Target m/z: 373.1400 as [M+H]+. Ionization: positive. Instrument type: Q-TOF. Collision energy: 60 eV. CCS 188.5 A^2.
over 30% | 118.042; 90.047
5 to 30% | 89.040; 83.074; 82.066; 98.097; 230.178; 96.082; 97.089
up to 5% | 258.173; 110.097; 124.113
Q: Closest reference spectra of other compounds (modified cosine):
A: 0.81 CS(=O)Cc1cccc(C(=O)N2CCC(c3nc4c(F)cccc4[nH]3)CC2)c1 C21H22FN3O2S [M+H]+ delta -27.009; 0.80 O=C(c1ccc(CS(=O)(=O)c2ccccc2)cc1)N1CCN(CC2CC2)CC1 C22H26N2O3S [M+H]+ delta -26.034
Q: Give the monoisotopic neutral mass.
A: 372.1319
Q: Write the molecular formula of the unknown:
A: C17H22F2N2O3S
Q: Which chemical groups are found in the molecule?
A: amide; sulfone; tertiary amine; benzene ring; pyrrolidine
Q: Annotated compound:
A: 3-[4-(difluoromethanesulfonylmethyl)benzoyl]-9-methyl-3,9-diazabicyclo[4.2.1]nonane
Q: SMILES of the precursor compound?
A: CN1C2CCC1CN(C(=O)c1ccc(CS(=O)(=O)C(F)F)cc1)CC2
